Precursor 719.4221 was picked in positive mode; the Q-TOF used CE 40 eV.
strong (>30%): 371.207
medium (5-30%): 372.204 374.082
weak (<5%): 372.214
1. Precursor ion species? [2M+Na]+
2. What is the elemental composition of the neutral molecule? C18H28N4O3
3. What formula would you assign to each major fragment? 371.207 C18H28N4NaO3+
